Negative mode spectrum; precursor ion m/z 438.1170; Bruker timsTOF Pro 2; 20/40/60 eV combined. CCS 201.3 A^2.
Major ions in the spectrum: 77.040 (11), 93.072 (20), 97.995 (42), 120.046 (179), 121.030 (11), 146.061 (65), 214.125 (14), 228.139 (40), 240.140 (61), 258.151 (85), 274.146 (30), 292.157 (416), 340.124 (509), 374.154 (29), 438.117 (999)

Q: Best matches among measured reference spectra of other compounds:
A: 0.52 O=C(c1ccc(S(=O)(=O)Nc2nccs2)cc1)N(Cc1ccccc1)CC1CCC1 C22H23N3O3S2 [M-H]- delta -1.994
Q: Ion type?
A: [M-H]-
Q: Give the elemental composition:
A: C19H25N3O5S2
Q: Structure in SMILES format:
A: O=C(c1ccc(S(=O)(=O)Nc2nccs2)cc1)N1CCC(CCO)(CCO)CC1
